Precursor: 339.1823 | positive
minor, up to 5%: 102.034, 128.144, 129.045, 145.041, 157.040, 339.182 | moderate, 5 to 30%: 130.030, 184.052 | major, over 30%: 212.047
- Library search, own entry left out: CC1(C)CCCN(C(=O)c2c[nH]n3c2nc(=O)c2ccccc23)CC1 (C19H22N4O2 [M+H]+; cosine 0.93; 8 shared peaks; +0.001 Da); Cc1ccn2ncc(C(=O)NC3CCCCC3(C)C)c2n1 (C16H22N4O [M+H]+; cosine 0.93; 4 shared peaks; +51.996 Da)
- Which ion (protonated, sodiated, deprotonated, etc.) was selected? [M+H]+
- What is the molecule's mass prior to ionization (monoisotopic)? 338.1743
- Formula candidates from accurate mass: C12H22N10S (+0.2 ppm), C11H24ClFN8O (+1.4 ppm), C19H22N4O2 (+2.2 ppm), C13H27ClN4O4 (+8.7 ppm), C9H26N10S2 (-9.8 ppm); 38 CHNOPSFCl formulas within 10 ppm
- Molecular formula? C19H22N4O2
- Which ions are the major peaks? 212.047 C11H6N3O2+; 184.052 C10H6N3O+
- Report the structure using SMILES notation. CC(C)CCN(C(=O)c1c[nH]n2c1nc(=O)c1ccccc12)C1CC1
- Substance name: N-cyclopropyl-N-(3-methylbutyl)-5-oxo-1H,5H-pyrazolo[1,5-a]quinazoline-3-carboxamide
- Instrument: Bruker timsTOF Pro 2
- Energy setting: stepped 20/40/60 eV
- Collision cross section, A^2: 182.3
